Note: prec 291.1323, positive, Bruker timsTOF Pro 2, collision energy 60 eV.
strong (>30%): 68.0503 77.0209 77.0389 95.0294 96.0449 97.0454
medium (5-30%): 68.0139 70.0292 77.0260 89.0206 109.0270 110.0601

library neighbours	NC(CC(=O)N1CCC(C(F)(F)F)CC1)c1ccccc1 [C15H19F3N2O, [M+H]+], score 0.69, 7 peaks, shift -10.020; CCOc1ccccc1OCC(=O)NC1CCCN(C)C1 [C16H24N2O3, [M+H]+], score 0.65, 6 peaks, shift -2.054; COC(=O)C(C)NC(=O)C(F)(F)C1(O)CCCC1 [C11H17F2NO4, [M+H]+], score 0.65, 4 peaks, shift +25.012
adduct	[M+H]+
candidate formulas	C13H17F3N2O2 (+2.8 ppm), C12H22ClF3O2 (-3.5 ppm), C11H22N4OS2 (+5.2 ppm), C8H18ClF3N6 (+5.7 ppm), C8H15F5N6 (-9.7 ppm); 27 CHNOPSFCl formulas within 10 ppm
formula	C13H17F3N2O2
groups	amide; trifluoromethyl
smiles	C(F)(F)(F)C(C)(NC(=O)c1c(CC)noc1C)C1CC1
